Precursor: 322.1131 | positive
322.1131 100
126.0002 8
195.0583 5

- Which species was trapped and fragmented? [M+H]+
- What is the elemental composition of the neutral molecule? C14H16FN5OS
- Annotate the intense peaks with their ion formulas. 195.0583 C9H11N2OS+; 126.0002 C5H4NOS+
- Which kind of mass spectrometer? Orbitrap ID-X
- Energy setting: 20% (normalized)
